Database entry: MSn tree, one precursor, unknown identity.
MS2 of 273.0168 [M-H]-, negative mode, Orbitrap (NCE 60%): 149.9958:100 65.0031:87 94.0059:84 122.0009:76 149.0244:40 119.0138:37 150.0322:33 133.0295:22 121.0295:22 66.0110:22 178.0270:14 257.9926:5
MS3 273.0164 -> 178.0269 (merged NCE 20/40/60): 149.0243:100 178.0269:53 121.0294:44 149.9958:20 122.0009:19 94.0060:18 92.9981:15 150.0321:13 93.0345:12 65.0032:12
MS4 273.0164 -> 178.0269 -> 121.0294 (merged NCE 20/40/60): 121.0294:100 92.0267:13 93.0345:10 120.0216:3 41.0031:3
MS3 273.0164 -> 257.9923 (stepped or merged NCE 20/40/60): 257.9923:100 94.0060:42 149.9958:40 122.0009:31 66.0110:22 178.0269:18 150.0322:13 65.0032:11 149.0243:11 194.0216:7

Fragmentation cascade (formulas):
C11H10ClO6- -(C2H4ClO2)-> C9H6O4- -(C2HO2)-> C7H5O2-
C11H10ClO6- -(CH3)-> C10H7ClO6-
- Composition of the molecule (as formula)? C11H11ClO6
- Best-matching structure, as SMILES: COc1c(O)c(Cl)c2c(c1O)C(=O)OC(C)C2O
